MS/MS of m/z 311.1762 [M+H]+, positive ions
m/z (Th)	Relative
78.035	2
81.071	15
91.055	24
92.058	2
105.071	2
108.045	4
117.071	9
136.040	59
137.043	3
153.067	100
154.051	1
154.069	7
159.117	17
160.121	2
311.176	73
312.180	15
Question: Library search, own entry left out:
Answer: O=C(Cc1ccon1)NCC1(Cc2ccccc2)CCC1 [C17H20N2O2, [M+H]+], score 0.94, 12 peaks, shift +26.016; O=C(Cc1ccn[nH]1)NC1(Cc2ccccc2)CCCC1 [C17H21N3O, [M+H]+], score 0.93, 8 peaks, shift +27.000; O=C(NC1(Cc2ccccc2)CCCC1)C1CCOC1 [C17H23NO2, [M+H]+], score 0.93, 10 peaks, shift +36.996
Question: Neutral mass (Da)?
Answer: 310.1681
Question: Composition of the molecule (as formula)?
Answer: C19H22N2O2
Question: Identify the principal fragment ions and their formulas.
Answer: 153.067 C7H9N2O2+; 136.040 C7H6NO2+; 91.055 C7H7+
Question: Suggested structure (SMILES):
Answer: COc1cccnc1C(=O)NC(C)C1(c2ccccc2)CCC1
Question: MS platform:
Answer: Bruker timsTOF Pro 2
Question: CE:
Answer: 20 eV
Question: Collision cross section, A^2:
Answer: 171.5
